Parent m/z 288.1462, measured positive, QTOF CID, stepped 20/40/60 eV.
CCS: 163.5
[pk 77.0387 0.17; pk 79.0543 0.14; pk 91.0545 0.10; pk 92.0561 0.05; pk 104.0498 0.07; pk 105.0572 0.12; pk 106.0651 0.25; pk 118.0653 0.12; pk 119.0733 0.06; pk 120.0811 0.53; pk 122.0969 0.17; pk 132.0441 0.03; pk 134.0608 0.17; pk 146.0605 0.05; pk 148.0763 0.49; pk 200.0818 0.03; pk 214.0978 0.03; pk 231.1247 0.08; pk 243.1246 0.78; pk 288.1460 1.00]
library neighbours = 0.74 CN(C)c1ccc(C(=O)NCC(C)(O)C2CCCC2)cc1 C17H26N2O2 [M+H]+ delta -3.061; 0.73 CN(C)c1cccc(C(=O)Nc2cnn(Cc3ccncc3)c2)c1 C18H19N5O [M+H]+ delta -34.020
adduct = [M+H]+
candidate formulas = C8H23Cl2N7 (-1.0 ppm), C14H17N5O2 (+2.4 ppm), C9H17F4N5O (+7.0 ppm); 18 CHNOPSFCl formulas within 10 ppm
formula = C14H17N5O2
precursor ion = C14H18N5O2+
fragments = 243.1246 C13H15N4O+; 148.0763 C9H10NO+; 134.0608 C8H8NO+; 122.0969 C8H12N+; 120.0811 C8H10N+; 106.0651 C7H8N+; 79.0543 C6H7+; 77.0387 C6H5+
smiles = C(=O)(Nc1cnn(CC(N)=O)c1)c1cccc(N(C)C)c1
